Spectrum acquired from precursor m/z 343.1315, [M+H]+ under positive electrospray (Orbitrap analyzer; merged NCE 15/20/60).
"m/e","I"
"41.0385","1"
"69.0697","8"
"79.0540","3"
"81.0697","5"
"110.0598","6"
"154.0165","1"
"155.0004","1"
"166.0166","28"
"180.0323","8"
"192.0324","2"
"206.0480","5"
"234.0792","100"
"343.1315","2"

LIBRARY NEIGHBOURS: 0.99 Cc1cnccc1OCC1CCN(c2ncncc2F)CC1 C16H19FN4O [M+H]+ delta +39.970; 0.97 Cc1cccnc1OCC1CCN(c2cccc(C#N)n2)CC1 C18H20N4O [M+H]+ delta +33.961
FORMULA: C18H19ClN4O
FRAGMENTS: 234.0792 C12H13ClN3+, 180.0323 C8H7ClN3+, 166.0166 C7H5ClN3+
SMILES: Cc1cc(OCC2CCN(c3ncc(C#N)cc3Cl)CC2)ccn1
